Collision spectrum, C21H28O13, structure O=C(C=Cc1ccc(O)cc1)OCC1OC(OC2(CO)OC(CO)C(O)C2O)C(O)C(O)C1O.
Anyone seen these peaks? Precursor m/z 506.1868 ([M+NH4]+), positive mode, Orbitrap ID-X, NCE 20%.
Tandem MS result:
147.0441;100, 309.0970;49, 165.0548;11, 327.1074;10
